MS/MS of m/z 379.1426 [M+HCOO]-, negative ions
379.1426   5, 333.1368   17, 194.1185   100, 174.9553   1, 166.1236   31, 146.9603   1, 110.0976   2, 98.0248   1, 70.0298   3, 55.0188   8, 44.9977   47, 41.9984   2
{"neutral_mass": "334.1448", "formula": "C18H23ClN2O2", "fragments": "333.1368 C18H22ClN2O2-; 194.1185 C11H16NO2-; 166.1236 C10H16NO-; 70.0298 C3H4NO-; 55.0188 C3H3O-", "neutral_losses": "CH2O2 (formic acid from the adduct) to 333.1368", "smiles": "C(=O)(NC1CCC(C)CC1)C1CC(=O)N(c2ccc(Cl)cc2)C1", "instrument": "Orbitrap ID-X, MSn scans merged into one pseudo-MS2", "collision_energy": "merged NCE 15/20/40/60"}
